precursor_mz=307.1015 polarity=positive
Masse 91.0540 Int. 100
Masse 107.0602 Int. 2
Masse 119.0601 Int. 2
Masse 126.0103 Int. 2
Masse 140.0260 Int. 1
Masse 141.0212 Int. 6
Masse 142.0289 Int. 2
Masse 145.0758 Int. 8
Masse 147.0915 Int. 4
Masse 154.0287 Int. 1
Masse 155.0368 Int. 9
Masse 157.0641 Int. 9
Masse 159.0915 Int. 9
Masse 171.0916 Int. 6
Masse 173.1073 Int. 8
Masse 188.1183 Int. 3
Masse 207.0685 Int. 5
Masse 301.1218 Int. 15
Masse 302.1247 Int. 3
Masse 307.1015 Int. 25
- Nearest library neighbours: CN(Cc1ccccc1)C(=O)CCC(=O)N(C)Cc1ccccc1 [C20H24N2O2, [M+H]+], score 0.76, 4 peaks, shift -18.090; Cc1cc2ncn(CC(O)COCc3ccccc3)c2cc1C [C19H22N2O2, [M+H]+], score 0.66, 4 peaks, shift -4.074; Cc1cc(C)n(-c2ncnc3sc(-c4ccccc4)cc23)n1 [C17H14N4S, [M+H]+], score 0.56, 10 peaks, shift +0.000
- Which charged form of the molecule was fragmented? [M+H]+
- Exact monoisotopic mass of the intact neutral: 306.0939
- Formulas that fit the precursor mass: C18H20Cl2 (+0.1 ppm), C17H14N4S (+1.0 ppm), C9H18N6O2S2 (+3.1 ppm), C14H12F2N4O2 (+4.5 ppm); 25 CHNOPSFCl formulas within 5 ppm
- Molecular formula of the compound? C17H14N4S
- Which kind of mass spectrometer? Orbitrap ID-X
- CE: NCE 30%
